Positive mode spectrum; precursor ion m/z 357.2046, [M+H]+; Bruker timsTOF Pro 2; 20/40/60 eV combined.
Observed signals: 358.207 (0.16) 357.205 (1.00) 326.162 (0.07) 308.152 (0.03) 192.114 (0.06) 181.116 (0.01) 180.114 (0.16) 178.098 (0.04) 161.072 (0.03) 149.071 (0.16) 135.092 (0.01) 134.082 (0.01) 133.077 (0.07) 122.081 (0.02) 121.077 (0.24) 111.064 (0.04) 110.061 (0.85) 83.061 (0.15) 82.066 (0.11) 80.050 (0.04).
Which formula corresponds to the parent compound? C18H24N6O2. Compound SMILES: Cc1nc(C)c(C(=O)NCC2CC(=O)N(C)C2c2nccn2C)nc1C.
